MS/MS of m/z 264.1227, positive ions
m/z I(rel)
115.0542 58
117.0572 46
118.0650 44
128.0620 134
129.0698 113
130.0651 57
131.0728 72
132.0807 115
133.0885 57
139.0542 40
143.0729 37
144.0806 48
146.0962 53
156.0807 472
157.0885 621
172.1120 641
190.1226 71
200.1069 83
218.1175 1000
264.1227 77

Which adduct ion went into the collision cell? [M+H]+. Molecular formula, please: C14H17NO4. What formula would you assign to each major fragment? 218.1175 C13H16NO2+; 172.1120 C12H14N+; 157.0885 C11H11N+. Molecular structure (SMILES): O=C(O)C(C)(O)CN1C(=O)C(C)(C)c2ccccc21. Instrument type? Orbitrap ID-X, MSn scans merged into one pseudo-MS2. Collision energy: stepped or merged NCE 20/30/40/60.
